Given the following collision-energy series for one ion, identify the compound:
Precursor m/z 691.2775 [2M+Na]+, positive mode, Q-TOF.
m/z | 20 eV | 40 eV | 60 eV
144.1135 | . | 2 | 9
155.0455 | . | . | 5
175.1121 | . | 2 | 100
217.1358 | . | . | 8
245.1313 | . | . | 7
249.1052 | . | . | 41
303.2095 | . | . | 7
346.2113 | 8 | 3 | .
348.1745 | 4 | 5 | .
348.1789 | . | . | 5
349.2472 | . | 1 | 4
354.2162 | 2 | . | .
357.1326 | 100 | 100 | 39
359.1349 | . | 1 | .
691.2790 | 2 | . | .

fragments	357.1326 C19H18N4NaO2+
formula	C19H18N4O2
smiles	Cc1c(C(=O)NC2CCc3c(O)cccc32)cnn1-c1ccccn1
